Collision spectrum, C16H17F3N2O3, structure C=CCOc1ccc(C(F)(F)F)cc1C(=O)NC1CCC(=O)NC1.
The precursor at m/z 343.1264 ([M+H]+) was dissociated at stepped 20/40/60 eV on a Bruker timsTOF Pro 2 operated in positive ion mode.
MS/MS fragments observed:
strong (>30%): 201.016 [C9H4F3O2+] 229.048 [C11H8F3O2+] 343.127 [C16H18F3N2O3+]
medium (5-30%): 155.118 165.051 [C10H7F2+] 189.016 [C8H4F3O2+]
CCS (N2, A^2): 182.6
